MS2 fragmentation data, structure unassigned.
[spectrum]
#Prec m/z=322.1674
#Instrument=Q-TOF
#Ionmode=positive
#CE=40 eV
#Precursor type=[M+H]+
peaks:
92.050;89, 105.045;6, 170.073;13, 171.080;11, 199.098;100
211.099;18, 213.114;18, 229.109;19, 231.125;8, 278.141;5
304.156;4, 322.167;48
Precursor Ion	C18H20N5O+
Formula	C18H19N5O
Smiles	Cc1cc(N(CCO)Cc2cccnc2)nc(-c2ccccn2)n1
